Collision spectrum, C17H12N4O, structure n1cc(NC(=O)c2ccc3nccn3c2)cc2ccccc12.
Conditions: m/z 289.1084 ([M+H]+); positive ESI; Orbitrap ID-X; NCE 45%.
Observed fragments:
      Mass    rel_int        ion
   96.0443        9.9
  117.0445        8.0    C7H5N2+
  118.0525       46.5    C7H6N2+
  119.0603       48.4    C7H7N2+
  135.0552       70.5
  144.0682        7.5    C9H8N2+
  145.0396       70.7   C8H5N2O+
  145.0760      100.0    C9H9N2+
  146.0600       32.2
  171.0554       54.1  C10H7N2O+
  221.0711       11.6
  261.1141        6.0  C16H13N4+
  271.0979        6.8  C17H11N4+
  289.1087       91.8 C17H13N4O+
